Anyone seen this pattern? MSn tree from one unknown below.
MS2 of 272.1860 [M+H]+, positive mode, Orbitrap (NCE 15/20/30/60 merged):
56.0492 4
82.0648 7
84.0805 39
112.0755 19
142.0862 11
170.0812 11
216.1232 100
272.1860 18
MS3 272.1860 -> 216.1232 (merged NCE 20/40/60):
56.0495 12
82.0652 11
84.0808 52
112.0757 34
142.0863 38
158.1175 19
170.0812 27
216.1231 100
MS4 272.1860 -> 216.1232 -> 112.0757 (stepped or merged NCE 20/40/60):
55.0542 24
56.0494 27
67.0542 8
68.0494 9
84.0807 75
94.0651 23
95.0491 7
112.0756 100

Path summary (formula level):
C14H26NO4+ -(C4H8)-> C10H18NO4+ -(C4H8O3)-> C6H10NO+
1. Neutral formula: C14H25NO4
2. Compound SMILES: CCOC(=O)C1CCN(C(=O)COC(C)CC)CC1
3. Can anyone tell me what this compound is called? Ethyl 1-(2-butan-2-yloxyacetyl)piperidine-4-carboxylate
